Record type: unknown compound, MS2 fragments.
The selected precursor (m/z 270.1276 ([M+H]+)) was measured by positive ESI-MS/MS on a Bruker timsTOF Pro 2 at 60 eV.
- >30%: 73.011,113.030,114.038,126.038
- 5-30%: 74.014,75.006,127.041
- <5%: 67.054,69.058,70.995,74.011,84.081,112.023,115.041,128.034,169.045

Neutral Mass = 269.1198
Fragments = 126.038 C6H8NS+, 114.038 C5H8NS+, 113.030 C5H7NS+
Formula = C12H19N3O2S
Rdbe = 5
Name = 3-(2-cyclopropyl-2-hydroxyethyl)-1-[2-(5-methyl-1,3-thiazol-2-yl)ethyl]urea
Smiles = C(CNC(=O)NCC(O)C1CC1)c1ncc(C)s1
